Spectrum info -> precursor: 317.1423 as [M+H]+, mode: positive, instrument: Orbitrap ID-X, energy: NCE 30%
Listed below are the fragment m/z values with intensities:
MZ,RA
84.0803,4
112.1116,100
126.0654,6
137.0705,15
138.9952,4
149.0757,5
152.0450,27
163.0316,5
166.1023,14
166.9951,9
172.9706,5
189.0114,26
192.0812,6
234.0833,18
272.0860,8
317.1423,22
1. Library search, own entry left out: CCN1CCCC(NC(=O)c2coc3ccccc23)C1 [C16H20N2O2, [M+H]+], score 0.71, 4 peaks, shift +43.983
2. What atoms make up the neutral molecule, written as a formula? C16H20N4OS
3. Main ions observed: 189.0114 C9H5N2OS+, 137.0705 C7H9N2O+, 112.1116 C7H14N+
4. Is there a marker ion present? 84.0803 = tetrahydropyridinium (piperidine type)
5. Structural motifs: amide, tertiary amine, pyridine, piperidine, thiazole
6. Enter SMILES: CCN1CCC(NC(=O)c2cnc(-c3ccccn3)s2)CC1
